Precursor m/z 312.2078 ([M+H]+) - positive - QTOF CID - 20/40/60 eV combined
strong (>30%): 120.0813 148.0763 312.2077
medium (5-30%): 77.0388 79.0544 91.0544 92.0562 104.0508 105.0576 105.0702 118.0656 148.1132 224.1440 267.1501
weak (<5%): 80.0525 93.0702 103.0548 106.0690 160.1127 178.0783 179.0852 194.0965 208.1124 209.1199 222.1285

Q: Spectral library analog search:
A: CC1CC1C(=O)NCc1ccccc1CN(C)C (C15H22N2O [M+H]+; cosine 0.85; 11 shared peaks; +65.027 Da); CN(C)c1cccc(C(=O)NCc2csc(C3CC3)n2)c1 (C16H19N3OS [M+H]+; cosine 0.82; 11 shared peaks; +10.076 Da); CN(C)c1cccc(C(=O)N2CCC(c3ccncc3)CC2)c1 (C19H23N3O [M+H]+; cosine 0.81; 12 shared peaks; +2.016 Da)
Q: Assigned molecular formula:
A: C19H25N3O
Q: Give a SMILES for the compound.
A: O=C(NCc1ccccc1CN(C)C)c1cccc(N(C)C)c1
